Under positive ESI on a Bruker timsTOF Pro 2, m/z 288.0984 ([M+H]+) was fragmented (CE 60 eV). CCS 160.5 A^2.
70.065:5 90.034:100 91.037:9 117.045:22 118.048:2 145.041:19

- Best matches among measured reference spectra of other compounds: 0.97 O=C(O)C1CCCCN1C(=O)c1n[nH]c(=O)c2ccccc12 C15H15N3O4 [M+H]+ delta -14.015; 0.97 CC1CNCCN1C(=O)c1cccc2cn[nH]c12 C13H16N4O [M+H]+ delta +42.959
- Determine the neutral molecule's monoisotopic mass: 287.0906
- Possible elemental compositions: C14H13N3O4 (+1.8 ppm), C12H18FN3S2 (-5.2 ppm), C8H15F2N3O6 (-6.2 ppm), C13H16F2NO2P (+8.5 ppm); 35 CHNOPSFCl formulas within 10 ppm
- Anyone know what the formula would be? C14H13N3O4
- Proposed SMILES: O=C(O)C1CCCN1C(=O)c1n[nH]c(=O)c2ccccc12
